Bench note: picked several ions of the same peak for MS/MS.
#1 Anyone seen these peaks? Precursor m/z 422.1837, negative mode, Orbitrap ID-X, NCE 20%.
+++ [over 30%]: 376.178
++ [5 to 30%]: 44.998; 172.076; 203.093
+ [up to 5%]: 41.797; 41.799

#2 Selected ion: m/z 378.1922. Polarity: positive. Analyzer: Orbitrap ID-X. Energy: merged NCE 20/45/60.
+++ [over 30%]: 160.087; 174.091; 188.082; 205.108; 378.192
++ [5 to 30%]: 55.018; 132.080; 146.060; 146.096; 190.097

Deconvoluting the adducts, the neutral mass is 377.1855 from 422.1837 as [M+HCOO]-; 377.1849 from 378.1922 as [M+H]+.
1. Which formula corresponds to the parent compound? C21H23N5O2
2. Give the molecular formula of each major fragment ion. from the [M+H]+ precursor, 205.108 C10H13N4O+; 188.082 C10H10N3O+; 174.091 C11H12NO+; 160.087 C9H10N3+; 55.018 C3H3O+
3. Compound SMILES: Cc1nc2c(cc1C(=O)NC(C)c1ccc3c(c1)CCC(=O)N3)c(C)nn2C
